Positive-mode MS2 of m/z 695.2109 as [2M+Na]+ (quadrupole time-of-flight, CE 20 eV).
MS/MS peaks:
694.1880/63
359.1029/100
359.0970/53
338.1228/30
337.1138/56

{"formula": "C19H16N2O4"}
